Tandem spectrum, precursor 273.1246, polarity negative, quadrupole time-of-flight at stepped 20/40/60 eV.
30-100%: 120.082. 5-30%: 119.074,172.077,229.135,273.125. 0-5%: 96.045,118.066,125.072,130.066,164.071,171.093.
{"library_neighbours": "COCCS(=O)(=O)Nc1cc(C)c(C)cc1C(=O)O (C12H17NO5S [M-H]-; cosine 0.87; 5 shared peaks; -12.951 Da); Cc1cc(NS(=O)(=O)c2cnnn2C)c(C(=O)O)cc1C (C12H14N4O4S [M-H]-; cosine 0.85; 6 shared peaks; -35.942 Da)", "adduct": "[M-H]-", "candidate_formulas": "C15H18N2O3 (+0.5 ppm), C13H20F2N2S (+1.3 ppm), C8H18N8OS (-2.0 ppm), C10H18F4N2O2 (+5.2 ppm), C8H15FN8O2 (+6.1 ppm); 19 CHNOPSFCl formulas within 10 ppm", "formula": "C15H18N2O3", "fragments": "229.135 C14H17N2O-, 125.072 C6H9N2O-, 120.082 C8H10N-, 118.066 C8H8N-", "groups": "carboxylic acid, aniline nitrogen, benzene ring", "smiles": "Cc1ccc(NCc2c(C)noc2C)c(C)c1C(=O)O"}
